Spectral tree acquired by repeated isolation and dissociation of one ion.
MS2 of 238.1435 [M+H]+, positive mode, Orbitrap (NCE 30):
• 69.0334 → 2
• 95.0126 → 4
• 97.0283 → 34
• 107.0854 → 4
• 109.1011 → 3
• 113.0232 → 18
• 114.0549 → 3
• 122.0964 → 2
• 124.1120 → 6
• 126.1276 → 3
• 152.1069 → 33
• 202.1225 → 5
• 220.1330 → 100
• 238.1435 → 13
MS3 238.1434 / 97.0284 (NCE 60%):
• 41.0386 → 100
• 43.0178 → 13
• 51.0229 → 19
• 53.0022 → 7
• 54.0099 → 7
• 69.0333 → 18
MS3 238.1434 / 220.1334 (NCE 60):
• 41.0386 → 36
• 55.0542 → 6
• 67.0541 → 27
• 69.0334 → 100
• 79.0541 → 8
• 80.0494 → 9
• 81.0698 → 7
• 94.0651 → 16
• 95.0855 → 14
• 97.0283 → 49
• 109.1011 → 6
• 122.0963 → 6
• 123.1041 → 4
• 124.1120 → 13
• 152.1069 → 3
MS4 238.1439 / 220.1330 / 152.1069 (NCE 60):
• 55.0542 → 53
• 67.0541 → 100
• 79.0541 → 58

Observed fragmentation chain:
C13H20NO3+, minus C8H15NO gives C5H5O2+
C13H20NO3+, minus H2O gives C13H18NO2+, minus C4H4O gives C9H14NO+
FORMULA: C13H19NO3
SMILES: C(=O)(N1CC2CCCCC2C1)C1(C(=O)O)CC1
